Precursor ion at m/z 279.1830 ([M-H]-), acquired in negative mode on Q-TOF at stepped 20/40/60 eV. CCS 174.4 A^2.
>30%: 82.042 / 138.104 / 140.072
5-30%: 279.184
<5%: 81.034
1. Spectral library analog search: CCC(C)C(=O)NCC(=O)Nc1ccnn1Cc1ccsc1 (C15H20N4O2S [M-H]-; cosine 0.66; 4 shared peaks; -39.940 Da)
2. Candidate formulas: C14H24N4O2 (+1.3 ppm), C11H25FN4O3 (-2.8 ppm), C12H23F3N4 (+10.0 ppm); 7 CHNOPSFCl formulas within 10 ppm
3. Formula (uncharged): C14H24N4O2
4. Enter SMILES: CC(C)(C)n1nccc1NC(=O)NC1CCCCC1O
